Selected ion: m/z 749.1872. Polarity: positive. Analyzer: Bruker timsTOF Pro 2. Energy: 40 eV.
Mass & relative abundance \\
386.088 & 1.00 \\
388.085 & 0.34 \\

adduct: [2M+Na]+
neutral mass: 363.0986
formula: C17H18ClN3O4
